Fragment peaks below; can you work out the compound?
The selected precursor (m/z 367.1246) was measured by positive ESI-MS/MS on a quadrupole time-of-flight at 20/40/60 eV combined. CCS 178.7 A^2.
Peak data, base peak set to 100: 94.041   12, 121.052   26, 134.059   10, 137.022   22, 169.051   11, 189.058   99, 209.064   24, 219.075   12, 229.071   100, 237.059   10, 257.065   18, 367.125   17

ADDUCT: [M+H]+
FORMULA: C14H13F3N8O
GROUPS: pyrrolidine, trifluoromethyl
SMILES: c1cn2nnnc2c(N2CCC(c3nc(C4CC4)no3)(C(F)(F)F)C2)n1
